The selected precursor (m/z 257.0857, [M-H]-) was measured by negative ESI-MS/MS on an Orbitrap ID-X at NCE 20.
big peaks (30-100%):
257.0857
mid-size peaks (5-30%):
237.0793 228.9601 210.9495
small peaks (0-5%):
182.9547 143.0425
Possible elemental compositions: C10H12F2N4O2 (+0.6 ppm), C9H19FO5S (-2.9 ppm), C13H14N4S (-3.6 ppm), C14H20Cl2 (-4.8 ppm), C13H11FN4O (+5.0 ppm); 13 CHNOPSFCl formulas within 5 ppm
Give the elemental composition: C10H12F2N4O2
Mass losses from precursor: FH (hydrogen fluoride) to 237.0793
Report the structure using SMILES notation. N#Cc1c(NCC(C)(F)F)n(C)c(=O)n(C)c1=O
